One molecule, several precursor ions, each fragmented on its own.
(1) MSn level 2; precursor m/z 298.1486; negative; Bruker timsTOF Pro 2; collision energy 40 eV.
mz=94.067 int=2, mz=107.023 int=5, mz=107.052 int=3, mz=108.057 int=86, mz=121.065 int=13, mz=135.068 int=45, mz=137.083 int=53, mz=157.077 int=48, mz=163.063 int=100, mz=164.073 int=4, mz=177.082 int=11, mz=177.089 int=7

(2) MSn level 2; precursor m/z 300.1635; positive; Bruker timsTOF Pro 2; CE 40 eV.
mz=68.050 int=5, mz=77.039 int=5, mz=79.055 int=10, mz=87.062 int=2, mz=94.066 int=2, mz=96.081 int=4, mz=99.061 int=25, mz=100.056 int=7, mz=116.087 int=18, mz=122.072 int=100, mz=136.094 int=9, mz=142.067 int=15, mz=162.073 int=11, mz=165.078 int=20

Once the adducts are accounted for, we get 299.1559 from 298.1486 as [M-H]-, 299.1562 from 300.1635 as [M+H]+.
{"formula": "C13H19F2N5O", "fragments": "from the [M-H]- precursor, 163.063 C7H7N4O-; 137.083 C6H9N4-; 135.068 C6H7N4-; 108.057 C5H6N3-", "smiles": "CC1CN(C(=O)NCc2nc(C3CC3)n[nH]2)CCC1(F)F"}
